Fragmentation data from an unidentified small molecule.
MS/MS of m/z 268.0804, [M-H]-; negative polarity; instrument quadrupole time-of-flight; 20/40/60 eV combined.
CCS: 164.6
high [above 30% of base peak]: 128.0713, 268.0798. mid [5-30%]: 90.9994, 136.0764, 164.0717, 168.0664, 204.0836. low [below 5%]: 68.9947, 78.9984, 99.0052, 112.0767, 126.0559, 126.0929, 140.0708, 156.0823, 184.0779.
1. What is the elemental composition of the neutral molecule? C10H14F3NO4
2. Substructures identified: carboxylic acid, amide, piperidine, trifluoromethyl
3. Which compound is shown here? (2R)-1-[2-(2,2,2-trifluoroethoxy)acetyl]piperidine-2-carboxylic acid
4. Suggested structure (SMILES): O=C(O)C1CCCCN1C(=O)COCC(F)(F)F
